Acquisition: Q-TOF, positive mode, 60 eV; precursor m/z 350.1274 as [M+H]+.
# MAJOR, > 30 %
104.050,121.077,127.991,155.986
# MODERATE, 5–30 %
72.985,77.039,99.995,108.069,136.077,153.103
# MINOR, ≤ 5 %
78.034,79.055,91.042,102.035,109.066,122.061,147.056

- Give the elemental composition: C17H20ClN3O3
- Compound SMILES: COCCc1ccnc(NC(=O)c2cnc(OC(C)C)c(Cl)c2)c1
